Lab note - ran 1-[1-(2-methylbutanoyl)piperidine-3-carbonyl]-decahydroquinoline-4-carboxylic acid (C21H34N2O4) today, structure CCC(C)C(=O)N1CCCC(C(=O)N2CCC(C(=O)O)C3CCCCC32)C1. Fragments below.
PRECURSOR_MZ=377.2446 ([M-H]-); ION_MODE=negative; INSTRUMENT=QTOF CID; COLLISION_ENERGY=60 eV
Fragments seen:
# BIG PEAKS
100.0774 [C5H10NO-] / 180.1382 / 220.1691 / 249.1964 [C15H25N2O-]
# MID-SIZE PEAKS
71.0510 [C4H7O-] / 168.1400 [C10H18NO-] / 199.1324 / 206.1530 / 218.1569 [C14H20NO-] / 232.1647 / 245.1631
# SMALL PEAKS
98.0609 [C5H8NO-] / 121.0539 [C7H7NO-] / 135.0807 [C9H11O-] / 162.1253 / 192.1417 [C12H18NO-]
